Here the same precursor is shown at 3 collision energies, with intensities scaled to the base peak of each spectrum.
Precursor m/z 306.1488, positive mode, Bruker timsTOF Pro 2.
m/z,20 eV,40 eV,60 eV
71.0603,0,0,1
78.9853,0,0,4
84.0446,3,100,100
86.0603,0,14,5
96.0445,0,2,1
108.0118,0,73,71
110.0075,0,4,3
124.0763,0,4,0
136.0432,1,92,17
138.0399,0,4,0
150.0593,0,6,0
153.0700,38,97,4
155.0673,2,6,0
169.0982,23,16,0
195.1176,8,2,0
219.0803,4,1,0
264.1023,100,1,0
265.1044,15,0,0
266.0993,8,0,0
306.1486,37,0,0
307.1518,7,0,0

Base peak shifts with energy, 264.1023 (C9H18N3O4S+) first, then 84.0446 (C4H6NO+) at the top of the ramp.
Which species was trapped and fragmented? [M+H]+
Which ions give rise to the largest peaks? 264.1023 C9H18N3O4S+; 169.0982 C8H13N2O2+; 136.0432 C4H10NO2S+; 108.0118 C2H6NO2S+; 86.0603 C4H8NO+; 84.0446 C4H6NO+
Formula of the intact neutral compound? C12H23N3O4S
SMILES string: CC(C)N(CCCNC(=O)C1CCC(=O)N1)S(C)(=O)=O
